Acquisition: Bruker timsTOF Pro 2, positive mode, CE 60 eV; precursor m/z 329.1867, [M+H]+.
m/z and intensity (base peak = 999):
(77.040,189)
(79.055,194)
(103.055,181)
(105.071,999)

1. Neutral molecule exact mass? 328.1787
2. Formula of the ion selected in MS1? C19H25N2O3+
3. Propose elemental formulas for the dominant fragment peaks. 105.071 C8H9+, 103.055 C8H7+, 79.055 C6H7+, 77.040 C6H5+
4. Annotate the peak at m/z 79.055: C6H7+
5. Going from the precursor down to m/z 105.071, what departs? C11H16N2O3
6. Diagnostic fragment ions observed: 77.040 = phenyl
7. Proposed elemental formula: C19H24N2O3
8. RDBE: 9
9. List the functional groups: amide; alcohol; benzene ring
10. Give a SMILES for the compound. Cc1ccc(CN(CCO)C(=O)c2coc(C3CCCC3)n2)cc1
